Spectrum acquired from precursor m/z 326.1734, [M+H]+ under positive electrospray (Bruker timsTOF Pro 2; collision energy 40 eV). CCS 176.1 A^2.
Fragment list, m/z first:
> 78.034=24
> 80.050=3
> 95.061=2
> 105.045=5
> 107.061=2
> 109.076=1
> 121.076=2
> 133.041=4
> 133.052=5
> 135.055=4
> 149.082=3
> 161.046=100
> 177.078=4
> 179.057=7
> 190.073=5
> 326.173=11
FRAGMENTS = 190.073 C8H8N5O+, 161.046 C7H5N4O+, 133.052 C6H5N4+, 105.045 C6H5N2+, 80.050 C5H6N+, 78.034 C5H4N+
FORMULA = C16H19N7O
GROUPS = amide; pyridine; piperidine; pyrazole
SMILES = Cn1nccc1C1CCN(C(=O)c2ccnc3c2nnn3C)CC1
